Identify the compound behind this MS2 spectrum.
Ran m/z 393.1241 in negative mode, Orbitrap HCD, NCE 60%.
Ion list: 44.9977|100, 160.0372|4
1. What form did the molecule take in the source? [M+HCOO]-
2. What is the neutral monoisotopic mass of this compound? 348.1256
3. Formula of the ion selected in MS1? C17H21N4O5S-
4. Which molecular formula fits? C16H20N4O3S
5. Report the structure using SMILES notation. CN(C)S(=O)(=O)c1ccc(C(=O)N2CC(Cn3ccnc3)C2)cc1
